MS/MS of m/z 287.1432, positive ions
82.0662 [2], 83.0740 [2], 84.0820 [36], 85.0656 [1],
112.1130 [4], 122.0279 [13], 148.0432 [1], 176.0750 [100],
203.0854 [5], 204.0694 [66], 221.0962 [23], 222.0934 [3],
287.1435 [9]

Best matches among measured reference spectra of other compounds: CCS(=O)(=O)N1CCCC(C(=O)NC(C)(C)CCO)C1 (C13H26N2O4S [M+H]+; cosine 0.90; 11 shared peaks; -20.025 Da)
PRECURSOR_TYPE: [M+H]+
Identify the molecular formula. C13H22N2O3S
Which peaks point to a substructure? 84.0820 = tetrahydropyridinium (piperidine type)
Identify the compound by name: 1-(ethanesulfonyl)-N-(2-methylbut-3-yn-2-yl)piperidine-3-carboxamide
Structure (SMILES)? C#CC(C)(C)NC(=O)C1CCCN(S(=O)(=O)CC)C1
Which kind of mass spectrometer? Bruker timsTOF Pro 2
Which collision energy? stepped 20/40/60 eV
Collision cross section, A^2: 159.1
